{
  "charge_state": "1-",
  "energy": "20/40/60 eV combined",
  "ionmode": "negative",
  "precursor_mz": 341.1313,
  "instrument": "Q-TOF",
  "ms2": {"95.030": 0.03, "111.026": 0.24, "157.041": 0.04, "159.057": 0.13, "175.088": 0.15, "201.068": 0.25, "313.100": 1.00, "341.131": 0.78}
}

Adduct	[M-H]-
Neutral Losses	C2H4 (ethylene) to 313.100
Formula	C19H19FN2O3
Rdbe	11
Groups	amide; lactam; benzene ring; aryl fluoride
Smiles	CCOc1c(F)cccc1C(=O)Nc1ccc2c(c1)CCCC(=O)N2
